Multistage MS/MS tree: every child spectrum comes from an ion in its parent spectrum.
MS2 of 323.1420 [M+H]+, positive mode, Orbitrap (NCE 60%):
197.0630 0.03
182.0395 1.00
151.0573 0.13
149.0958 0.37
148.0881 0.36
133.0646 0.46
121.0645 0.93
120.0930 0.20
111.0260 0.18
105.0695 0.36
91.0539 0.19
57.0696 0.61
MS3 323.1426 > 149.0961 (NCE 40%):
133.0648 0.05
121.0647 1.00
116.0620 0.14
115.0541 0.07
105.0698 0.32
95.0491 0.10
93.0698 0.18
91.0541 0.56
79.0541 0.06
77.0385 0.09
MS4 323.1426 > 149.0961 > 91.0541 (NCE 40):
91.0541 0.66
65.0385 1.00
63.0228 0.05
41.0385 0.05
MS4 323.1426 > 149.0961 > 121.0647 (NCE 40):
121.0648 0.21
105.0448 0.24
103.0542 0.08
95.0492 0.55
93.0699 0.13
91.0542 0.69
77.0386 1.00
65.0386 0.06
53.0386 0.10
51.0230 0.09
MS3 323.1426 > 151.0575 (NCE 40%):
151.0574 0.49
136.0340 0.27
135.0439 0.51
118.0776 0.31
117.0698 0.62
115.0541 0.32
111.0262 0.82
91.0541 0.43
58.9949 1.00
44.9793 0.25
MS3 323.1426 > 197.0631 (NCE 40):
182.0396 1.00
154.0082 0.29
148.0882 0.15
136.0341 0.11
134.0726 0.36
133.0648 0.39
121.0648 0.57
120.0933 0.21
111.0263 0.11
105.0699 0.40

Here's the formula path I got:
C16H23N2O3S+ -(C6H10N2O2S)-> C10H13O+ -(C3H6O)-> C7H7+
C16H23N2O3S+ -(C6H10N2O2S)-> C10H13O+ -(C2H4)-> C8H9O+
C16H23N2O3S+ -(C7H12N2O3)-> C9H11S+
C16H23N2O3S+ -(C6H10N2O)-> C10H13O2S+
Composition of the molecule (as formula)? C16H22N2O3S. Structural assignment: CCOc1ccc(C(C)(C)C)cc1S(=O)(=O)n1ccc(C)n1. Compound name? 1-(5-tert-butyl-2-ethoxyphenyl)sulfonyl-3-methylpyrazole.
